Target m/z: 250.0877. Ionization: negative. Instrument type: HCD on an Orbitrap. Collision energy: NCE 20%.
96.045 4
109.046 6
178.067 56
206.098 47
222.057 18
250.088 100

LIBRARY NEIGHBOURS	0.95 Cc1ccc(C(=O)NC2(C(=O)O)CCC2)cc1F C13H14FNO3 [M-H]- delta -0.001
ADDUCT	[M-H]-
FORMULA	C13H14FNO3
SMILES	O=C(O)C1(NC(=O)c2cc(C)cc(F)c2)CCC1
